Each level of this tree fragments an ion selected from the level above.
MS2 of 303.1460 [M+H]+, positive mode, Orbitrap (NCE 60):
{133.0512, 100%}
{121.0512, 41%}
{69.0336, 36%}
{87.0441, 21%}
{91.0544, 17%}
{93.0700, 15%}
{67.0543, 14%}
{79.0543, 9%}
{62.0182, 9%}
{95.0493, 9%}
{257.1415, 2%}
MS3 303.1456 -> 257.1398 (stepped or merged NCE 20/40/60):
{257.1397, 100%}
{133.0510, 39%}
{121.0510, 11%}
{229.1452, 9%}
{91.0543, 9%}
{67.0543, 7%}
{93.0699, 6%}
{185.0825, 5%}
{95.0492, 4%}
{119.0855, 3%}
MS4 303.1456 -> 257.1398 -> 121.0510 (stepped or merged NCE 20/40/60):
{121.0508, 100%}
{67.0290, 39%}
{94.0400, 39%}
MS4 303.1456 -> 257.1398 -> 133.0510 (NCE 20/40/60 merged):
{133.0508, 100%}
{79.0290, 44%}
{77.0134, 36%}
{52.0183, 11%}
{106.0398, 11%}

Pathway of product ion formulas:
C15H19N4O3+ -(CH2O2)-> C14H17N4O+ -(C9H12O)-> C5H5N4+
C15H19N4O3+ -(CH2O2)-> C14H17N4O+ -(C8H12O)-> C6H5N4+
Candidate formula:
C15H18N4O3
2D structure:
N#Cc1cncnc1N1CCC(C2CCC(C(=O)O)O2)CC1
Proposed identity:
(2R,5S)-5-[1-(5-cyanopyrimidin-4-yl)piperidin-4-yl]oxolane-2-carboxylic acid
